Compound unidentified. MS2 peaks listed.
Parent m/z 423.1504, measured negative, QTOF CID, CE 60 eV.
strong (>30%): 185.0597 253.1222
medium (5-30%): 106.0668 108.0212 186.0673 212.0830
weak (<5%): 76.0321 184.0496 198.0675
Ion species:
[M-H]-
Formula:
C22H24N4O3S
Inferred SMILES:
CN(c1ccccc1)S(=O)(=O)c1cccc(C(=O)Nc2ccnn2C2CCCC2)c1
